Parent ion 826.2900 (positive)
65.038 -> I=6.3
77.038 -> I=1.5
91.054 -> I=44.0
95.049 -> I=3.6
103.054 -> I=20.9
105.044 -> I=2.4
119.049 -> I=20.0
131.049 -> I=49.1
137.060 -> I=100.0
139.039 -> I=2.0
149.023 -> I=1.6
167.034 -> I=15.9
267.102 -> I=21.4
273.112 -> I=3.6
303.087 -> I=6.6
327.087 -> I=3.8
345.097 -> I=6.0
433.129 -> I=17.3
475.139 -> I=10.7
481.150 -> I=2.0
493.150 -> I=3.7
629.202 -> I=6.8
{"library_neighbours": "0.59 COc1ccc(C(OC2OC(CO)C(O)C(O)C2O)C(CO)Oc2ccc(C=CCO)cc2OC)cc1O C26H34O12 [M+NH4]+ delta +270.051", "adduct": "[M+NH4]+", "neutral_mass": "808.2578", "formula": "C41H44O17", "precursor_ion": "C41H48NO17+", "fragments": "137.060 C8H9O2+, 131.049 C9H7O+, 91.054 C7H7+", "smiles": "O=C(C=Cc1ccccc1)OCC=C1C(OC2OC(CO)C(O)C(O)C2O)OC=C(C(=O)OCCc2ccc(O)c(O)c2)C1CC(=O)OCCc1ccc(O)c(O)c1", "instrument": "Orbitrap ID-X", "collision_energy": "NCE 15/20/60 merged"}
